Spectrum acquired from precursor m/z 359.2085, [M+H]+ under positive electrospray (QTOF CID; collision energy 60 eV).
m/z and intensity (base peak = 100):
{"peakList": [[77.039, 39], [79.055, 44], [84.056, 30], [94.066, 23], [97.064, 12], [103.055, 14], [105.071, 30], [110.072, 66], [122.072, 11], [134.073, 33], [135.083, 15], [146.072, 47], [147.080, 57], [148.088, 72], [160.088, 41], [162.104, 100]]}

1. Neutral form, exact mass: 358.2005
2. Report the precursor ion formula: C19H27N4O3+
3. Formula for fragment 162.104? C9H12N3+
4. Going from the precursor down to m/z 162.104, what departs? C10H15NO3
5. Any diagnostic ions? 77.039 = phenyl
6. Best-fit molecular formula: C19H26N4O3
7. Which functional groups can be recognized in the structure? amide, alcohol, benzene ring
8. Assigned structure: CCc1ccc(OCC(=O)NCC2CC(c3nncn3C)CC2O)cc1
